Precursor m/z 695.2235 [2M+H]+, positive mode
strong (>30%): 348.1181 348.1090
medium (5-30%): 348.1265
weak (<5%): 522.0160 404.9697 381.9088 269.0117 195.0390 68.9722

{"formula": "C12H21N5O3S2", "rdbe": "5", "instrument": "Bruker timsTOF Pro 2", "collision_energy": "20 eV", "ccs": "197.0"}
